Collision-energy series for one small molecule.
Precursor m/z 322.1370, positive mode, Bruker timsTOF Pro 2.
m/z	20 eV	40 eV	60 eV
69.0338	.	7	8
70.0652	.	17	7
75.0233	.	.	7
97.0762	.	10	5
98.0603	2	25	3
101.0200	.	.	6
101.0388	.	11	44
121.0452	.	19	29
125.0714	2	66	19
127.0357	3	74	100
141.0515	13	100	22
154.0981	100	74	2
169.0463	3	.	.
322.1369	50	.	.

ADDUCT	[M+H]+
FRAGMENTS	141.0515 C8H7F2+; 127.0357 C7H5F2+; 125.0714 C6H9N2O+; 121.0452 C8H6F+; 101.0388 C8H5+; 98.0603 C5H8NO+; 70.0652 C4H8N+
FORMULA	C16H17F2N3O2
SMILES	Cc1noc(C2CCN(C(=O)CCc3ccc(F)cc3F)C2)n1
NAME	3-(2,4-difluorophenyl)-1-[3-(3-methyl-1,2,4-oxadiazol-5-yl)pyrrolidin-1-yl]propan-1-one
